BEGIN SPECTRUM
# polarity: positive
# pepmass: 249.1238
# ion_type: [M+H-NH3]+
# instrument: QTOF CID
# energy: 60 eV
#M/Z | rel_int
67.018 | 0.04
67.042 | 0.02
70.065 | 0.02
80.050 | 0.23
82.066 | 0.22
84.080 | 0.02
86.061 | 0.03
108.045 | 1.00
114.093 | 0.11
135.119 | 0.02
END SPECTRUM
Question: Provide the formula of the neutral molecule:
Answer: C13H19N3O3
Question: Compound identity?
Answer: 2-(methoxymethyl)-1-(2-methyl-1H-pyrrole-3-carbonyl)pyrrolidine-2-carboxamide
Question: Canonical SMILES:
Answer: COCC1(C(N)=O)CCCN1C(=O)c1cc[nH]c1C
